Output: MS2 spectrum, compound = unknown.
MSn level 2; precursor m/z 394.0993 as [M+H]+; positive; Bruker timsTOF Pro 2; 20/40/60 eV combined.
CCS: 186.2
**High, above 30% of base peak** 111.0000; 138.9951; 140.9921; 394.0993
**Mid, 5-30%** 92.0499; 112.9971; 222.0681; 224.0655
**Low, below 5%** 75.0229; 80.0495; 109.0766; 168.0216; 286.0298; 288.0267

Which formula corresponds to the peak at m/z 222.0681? C12H13ClNO+. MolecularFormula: C18H20ClN3O3S. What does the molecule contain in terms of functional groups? amide; sulfonamide; benzene ring; pyridine; piperidine; aryl chloride. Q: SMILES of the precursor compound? O=C(c1cccc(Cl)c1)N1CCCC(S(=O)(=O)NCc2cccnc2)C1. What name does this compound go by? 1-(3-chlorobenzoyl)-N-[(pyridin-3-yl)methyl]piperidine-3-sulfonamide.
